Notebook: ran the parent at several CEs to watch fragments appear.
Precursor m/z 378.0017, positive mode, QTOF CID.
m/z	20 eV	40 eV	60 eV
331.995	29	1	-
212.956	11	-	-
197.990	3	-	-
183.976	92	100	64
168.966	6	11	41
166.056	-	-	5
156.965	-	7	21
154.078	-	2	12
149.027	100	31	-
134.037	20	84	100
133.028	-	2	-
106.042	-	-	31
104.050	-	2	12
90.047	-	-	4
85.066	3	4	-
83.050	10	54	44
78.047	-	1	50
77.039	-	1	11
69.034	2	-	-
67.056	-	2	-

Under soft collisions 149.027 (C5H9O3S+) leads; under hard collisions 134.037 (C8H6O2+) leads.
{"adduct": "[M+H]+", "formula": "C13H16BrNO5S", "smiles": "O=C(O)C(NS(=O)(=O)CC1CCOC1)c1ccccc1Br", "name": "2-(2-bromophenyl)-2-[(oxolan-3-yl)methanesulfonamido]acetic acid"}
